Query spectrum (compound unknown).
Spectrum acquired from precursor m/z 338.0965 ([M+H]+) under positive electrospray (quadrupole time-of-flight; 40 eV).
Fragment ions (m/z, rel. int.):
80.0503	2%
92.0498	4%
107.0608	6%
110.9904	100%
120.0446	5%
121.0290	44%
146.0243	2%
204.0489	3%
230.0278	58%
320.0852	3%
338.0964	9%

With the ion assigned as [M+H]+, the free molecule has mass 338.0965 - 1.0073 = 337.0892.
Accurate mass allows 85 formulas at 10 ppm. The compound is C18H15N3O2S (+2.2 ppm, 13 rings plus double bonds).
Interpreting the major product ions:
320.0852 C18H14N3OS+, loss of water (H2O)
230.0278 C12H8NO2S+, loss of C6H8N2
120.0446 C7H6NO+, loss of C11H10N2OS
110.9904 C5H3OS+, loss of C13H13N3O
107.0608 C6H7N2+, loss of C12H9NO2S
92.0498 C6H6N+, loss of C12H10N2O2S
Annotation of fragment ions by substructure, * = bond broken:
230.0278 *C(=O)c1ccc(NC(=O)c2ccsc2)cc1
110.9904 *C(=O)c1ccsc1
107.0608 *NCc1ccncc1
92.0498 *Cc1ccncc1
The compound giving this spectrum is N-(4-{[(pyridin-4-yl)methyl]carbamoyl}phenyl)thiophene-3-carboxamide, C18H15N3O2S, SMILES O=C(NCc1ccncc1)c1ccc(NC(=O)c2ccsc2)cc1.
